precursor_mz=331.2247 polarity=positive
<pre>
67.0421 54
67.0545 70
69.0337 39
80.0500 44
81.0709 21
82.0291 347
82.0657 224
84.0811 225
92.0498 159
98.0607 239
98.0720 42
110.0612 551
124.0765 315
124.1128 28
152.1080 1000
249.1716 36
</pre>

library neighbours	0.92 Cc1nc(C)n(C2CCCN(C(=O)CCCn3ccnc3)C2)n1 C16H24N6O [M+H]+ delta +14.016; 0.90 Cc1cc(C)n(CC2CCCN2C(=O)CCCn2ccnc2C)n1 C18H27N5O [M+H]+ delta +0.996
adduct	[M+H]+
candidate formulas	C17H26N6O (+1.9 ppm), C22H28F2 (+4.6 ppm), C16H30N2O5 (+5.9 ppm); 17 CHNOPSFCl formulas within 10 ppm
formula	C17H26N6O
fragments	152.1080 C9H14NO+, 110.0612 C6H8NO+, 82.0291 C4H4NO+
smiles	n1c(C)nn(C2CCCN(C(=O)CCCn3ccnc3C)C2)c1C
instrument	Bruker timsTOF Pro 2
collision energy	60 eV
ccs	168.8
